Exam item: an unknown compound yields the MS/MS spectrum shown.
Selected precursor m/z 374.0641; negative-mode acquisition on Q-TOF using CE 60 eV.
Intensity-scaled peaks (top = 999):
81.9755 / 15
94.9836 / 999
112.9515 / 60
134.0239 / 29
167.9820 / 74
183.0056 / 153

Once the [M-H]- adduct is accounted for, M = 374.0641 + 1.0073 = 375.0714 Da.
Q: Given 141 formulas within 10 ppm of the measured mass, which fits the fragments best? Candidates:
C17H17N3O3S2 +0.6 ppm, 100%
C17H15ClFN5S -1.9 ppm, 100%
C14H18FN3O4S2 -2.4 ppm, 100%
Equal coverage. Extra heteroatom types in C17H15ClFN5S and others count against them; C17H17N3O3S2 stands (+0.6 ppm, RDBE 11).
Top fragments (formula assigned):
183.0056 C7H7N2S2-, loss of C10H9NO3
167.9820 C6H4N2S2-, loss of C11H12NO3
Observed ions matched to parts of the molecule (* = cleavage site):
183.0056 *c1cc2sc(N(C)C)nc2s1
Solution: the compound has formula C17H17N3O3S2 and SMILES c12ccc(NC(=O)c3cc4sc(N(C)C)nc4s3)cc1OCCCO2.
